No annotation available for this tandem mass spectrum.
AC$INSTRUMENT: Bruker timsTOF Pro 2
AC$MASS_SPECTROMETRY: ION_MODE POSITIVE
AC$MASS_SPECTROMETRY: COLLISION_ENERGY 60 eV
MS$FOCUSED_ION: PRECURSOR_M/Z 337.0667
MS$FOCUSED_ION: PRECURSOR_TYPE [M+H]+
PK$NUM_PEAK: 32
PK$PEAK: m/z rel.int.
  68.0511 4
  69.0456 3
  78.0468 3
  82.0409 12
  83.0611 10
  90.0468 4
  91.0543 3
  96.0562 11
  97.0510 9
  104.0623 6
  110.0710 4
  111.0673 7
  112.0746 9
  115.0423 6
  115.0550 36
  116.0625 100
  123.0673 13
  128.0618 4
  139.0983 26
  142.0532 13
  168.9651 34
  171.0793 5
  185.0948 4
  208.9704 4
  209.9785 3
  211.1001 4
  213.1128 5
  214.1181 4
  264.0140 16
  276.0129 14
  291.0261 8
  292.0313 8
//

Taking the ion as [M+H]+, the neutral mass is 337.0667 - 1.0073 = 336.0594 Da.
The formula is C14H17BrN4O (+2.5 ppm, RDBE 8).
What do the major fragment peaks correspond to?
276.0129 C12H11BrN3+, loss of C2H7NO
168.9651 C7H6Br+, loss of C7H12N4O
139.0983 C6H11N4+, loss of C8H7BrO
123.0673 C5H7N4+, loss of C9H11BrO
116.0625 C9H8+, loss of C5H10BrN4O
115.0550 C9H7+, loss of C5H11BrN4O
82.0409 C3H4N3+, loss of C11H14BrNO
For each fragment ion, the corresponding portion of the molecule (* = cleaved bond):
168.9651 *C(*)c1ccc(Br)cc1
Identified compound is 2-(4-bromophenyl)-4-(4,5-dimethyl-4H-1,2,4-triazol-3-yl)morpholine; C14H17BrN4O; Cc1nnc(N2CCOC(c3ccc(Br)cc3)C2)n1C
